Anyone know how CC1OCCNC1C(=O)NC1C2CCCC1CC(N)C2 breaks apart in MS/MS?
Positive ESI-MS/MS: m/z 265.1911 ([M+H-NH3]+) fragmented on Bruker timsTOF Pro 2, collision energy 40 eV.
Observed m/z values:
(72.0810,2)
(77.0393,3)
(79.0544,8)
(82.0651,10)
(93.0703,16)
(100.0759,100)
(102.0915,2)
(121.1014,63)
(138.1286,18)
(166.1230,14)
(265.1917,5)
Ion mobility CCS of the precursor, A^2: 160.6
